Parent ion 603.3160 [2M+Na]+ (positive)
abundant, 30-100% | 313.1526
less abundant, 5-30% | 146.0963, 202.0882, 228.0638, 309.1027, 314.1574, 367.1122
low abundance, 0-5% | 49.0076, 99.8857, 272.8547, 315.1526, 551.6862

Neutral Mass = 290.1630
Formula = C16H22N2O3
Fragments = 313.1526 C16H22N2NaO3+, 228.0638 C11H11NNaO3+, 202.0882 C12H12NO2+, 146.0963 C10H12N+
Groups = methoxy, urea, benzene ring
Smiles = COc1cccc2c1OCC(NC(=O)NC1CCCC1)C2
Instrument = Bruker timsTOF Pro 2
Collision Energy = 60 eV
Ccs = 292.4
